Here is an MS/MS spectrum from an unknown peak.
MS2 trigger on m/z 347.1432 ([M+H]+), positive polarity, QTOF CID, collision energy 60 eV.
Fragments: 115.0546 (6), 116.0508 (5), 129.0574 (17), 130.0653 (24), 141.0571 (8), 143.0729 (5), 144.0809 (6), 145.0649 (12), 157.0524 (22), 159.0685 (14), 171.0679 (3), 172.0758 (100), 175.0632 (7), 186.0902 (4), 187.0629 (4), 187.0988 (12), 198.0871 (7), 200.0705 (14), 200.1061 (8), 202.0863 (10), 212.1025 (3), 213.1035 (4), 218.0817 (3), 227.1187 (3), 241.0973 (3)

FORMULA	C18H22N2O3S
RDBE	9
SMILES	COc1ccc2cc(C(=O)N3CCC(C)S(=O)CC3)c(C)nc2c1
